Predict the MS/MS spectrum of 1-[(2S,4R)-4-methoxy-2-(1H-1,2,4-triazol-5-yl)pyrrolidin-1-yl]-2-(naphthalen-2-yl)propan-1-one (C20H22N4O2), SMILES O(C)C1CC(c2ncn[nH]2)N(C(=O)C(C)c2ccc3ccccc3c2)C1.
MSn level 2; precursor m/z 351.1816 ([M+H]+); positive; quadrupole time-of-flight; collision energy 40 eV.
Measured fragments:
70.040:5[C2H4N3+] 96.056:2[C4H6N3+] 100.076:13[C5H10NO+] 120.056:9[C6H6N3+] 129.070:2[C10H9+] 137.083:15[C6H9N4+] 153.071:7[C12H9+] 155.086:100[C12H11+] 169.109:30[C7H13N4O+]
